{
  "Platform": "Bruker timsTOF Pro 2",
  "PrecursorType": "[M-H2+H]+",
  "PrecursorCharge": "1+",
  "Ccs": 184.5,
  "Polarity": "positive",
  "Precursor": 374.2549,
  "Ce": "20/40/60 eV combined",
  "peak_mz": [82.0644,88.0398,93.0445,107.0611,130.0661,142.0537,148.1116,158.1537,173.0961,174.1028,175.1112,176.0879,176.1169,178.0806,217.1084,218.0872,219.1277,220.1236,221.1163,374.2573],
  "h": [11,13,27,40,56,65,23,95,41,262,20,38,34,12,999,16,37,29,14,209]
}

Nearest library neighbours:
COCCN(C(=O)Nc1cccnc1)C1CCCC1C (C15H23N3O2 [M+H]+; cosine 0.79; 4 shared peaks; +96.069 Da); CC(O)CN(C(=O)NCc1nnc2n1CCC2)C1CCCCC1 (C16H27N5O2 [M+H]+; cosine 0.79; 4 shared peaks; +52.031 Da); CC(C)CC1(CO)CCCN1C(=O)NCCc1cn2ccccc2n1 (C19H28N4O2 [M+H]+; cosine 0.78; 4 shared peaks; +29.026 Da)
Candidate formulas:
C20H33N5O2 (-0.4 ppm), C20H41NOS2 (+0.8 ppm), C19H38ClN3O2 (-5.3 ppm); 12 CHNOPSFCl formulas within 10 ppm
Formula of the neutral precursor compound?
C20H33N5O2
Deduce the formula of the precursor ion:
C20H32N5O2+
What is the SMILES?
Cc1cc(CNC(=O)N2CCCC(CO)(C(C)C)C2)nc(N2CCCC2)n1
